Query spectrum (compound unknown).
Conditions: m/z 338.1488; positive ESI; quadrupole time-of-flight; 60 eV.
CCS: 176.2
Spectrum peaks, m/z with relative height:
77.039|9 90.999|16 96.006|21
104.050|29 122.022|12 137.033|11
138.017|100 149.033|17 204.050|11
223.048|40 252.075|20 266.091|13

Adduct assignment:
[M+H]+
Molecular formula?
C17H18F3N3O
Functional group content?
alcohol, aniline nitrogen, benzene ring, piperidine, pyrimidine, trifluoromethyl
Structure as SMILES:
OCC1CCCN(c2cc(C(F)(F)F)nc(-c3ccccc3)n2)C1
